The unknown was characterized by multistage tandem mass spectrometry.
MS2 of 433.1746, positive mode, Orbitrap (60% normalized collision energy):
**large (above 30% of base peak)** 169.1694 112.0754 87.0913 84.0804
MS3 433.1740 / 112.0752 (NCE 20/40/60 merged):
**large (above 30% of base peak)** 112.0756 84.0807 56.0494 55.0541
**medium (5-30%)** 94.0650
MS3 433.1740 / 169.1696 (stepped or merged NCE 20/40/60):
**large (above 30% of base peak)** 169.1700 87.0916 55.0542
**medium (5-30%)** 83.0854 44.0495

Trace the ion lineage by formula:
C20H25F4N2O4+, minus C14H15F4NO3 gives C6H10NO+
ADDUCT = [M+H]+
FORMULA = C20H24F4N2O4
SMILES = CC(C)(C)OC(=O)N1CCC(C(=O)NCC(=O)c2ccc(F)c(C(F)(F)F)c2)CC1
